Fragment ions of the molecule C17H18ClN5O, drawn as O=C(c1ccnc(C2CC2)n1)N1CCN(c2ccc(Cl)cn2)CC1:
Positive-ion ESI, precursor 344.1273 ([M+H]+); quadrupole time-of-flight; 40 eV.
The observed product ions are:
92.0504|7% 111.9956|4%(C5H3ClN+) 119.0611|100%(C7H7N2+) 121.0766|5%(C7H9N2+) 129.0225|2%(C5H6ClN2+) 135.0927|5% 146.0719|26%(C8H8N3+) 153.0219|2%(C7H6ClN2+) 155.0377|45%(C7H8ClN2+) 162.1028|2%(C9H12N3+) 172.0881|3% 181.0534|4%(C9H10ClN2+) 182.0491|12%(C8H9ClN3+) 186.1034|4%(C11H12N3+) 190.0981|54%(C10H12N3O+) 196.0642|3%(C9H11ClN3+) 216.1142|7% 301.0858|9%(C15H14ClN4O+) 326.1173|7%(C17H17ClN5+)
CCS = 176.1
